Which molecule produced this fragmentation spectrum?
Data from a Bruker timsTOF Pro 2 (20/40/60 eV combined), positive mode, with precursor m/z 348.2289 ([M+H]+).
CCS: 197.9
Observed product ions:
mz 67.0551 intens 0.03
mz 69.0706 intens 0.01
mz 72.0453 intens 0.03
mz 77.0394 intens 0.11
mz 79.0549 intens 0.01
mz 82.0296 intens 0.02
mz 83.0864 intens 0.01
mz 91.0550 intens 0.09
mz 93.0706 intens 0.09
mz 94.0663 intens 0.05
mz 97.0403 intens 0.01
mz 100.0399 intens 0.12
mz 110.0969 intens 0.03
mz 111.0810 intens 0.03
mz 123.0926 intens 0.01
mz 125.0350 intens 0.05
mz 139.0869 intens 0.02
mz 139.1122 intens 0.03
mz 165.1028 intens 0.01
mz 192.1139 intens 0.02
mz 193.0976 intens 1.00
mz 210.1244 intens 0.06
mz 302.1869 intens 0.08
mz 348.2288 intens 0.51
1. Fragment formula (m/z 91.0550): C7H7+
2. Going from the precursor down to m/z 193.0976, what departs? C9H17NO
3. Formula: C19H29N3O3
4. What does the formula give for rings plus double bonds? 7
5. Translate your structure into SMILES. CCOC1CC(NC(=O)CCc2nnc(C3CCCC3)o2)C12CCC2
